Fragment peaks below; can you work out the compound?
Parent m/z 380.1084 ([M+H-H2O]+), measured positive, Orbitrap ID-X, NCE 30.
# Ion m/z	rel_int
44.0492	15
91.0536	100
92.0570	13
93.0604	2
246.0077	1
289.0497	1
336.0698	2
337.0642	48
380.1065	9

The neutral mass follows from [M+H-H2O]+ as 380.1084 + 17.0033 = 397.1117 Da.
Accurate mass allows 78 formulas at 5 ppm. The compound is C17H23N3O4S2 (-3.3 ppm, 8 rings plus double bonds).
Taking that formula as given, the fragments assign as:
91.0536 C7H7+, loss of C10H15N3O3S2; benzyl/tropylium
44.0492 C2H6N+, loss of C15H16N2O3S2
Pieces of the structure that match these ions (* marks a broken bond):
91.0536 *c1ccc(C)cc1*
These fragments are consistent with N-[5-(ethylsulfonyl)-1,3,4-thiadiazol-2-yl]-2-[5-methyl-2-(propan-2-yl)phenoxy]propanamide, C17H23N3O4S2 (CCS(=O)(=O)c1nnc(NC(=O)C(C)Oc2cc(C)ccc2C(C)C)s1).
